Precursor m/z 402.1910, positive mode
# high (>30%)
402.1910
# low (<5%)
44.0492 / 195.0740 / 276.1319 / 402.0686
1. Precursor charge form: [M+H]+
2. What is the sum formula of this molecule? C18H23F4N5O
3. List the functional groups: lactam; tertiary amine; pyrrolidine; pyrimidine; trifluoromethyl; aryl fluoride
4. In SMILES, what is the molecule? CCc1ncnc(N2CC3CN(C4CCN(CC(F)(F)F)C4=O)CC3C2)c1F
5. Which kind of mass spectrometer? Orbitrap ID-X
6. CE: 20% (normalized)
